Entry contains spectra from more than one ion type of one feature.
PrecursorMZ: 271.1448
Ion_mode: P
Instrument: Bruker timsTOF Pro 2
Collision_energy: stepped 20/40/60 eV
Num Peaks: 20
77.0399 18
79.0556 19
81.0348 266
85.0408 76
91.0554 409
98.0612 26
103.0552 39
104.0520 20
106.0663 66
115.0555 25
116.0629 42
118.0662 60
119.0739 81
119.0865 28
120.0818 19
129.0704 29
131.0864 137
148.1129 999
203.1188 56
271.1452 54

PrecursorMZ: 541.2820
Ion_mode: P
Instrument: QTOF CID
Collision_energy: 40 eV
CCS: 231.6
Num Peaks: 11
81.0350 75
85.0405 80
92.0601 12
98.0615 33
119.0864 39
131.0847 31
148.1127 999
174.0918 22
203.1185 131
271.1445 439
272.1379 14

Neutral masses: 270.1375 from 271.1448 as [M+H]+; 270.1374 from 541.2820 as [2M+H]+.
{"formula": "C16H18N2O2", "fragments": "from the [2M+H]+ precursor, 271.1445 C16H19N2O2+, 203.1185 C12H15N2O+, 148.1127 C10H14N+, 85.0405 C3H5N2O+, 81.0350 C5H5O+", "smiles": "O=C(NCc1ccco1)NCC1(c2ccccc2)CC1"}
